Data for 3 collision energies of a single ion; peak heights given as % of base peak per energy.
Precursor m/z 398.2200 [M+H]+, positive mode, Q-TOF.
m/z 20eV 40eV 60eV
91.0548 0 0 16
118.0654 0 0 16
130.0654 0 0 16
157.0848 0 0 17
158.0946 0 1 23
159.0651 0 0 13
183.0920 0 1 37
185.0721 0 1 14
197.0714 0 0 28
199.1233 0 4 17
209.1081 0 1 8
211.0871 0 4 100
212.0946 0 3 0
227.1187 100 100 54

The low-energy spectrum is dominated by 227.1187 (C14H15N2O+), the high-energy spectrum by 211.0871 (C13H11N2O+).
Question: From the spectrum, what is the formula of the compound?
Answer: C21H27N5O3
Question: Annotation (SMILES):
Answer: COCCc1noc(CN(C)C(=O)c2cnn(-c3ccc(C)cc3)c2C(C)C)n1
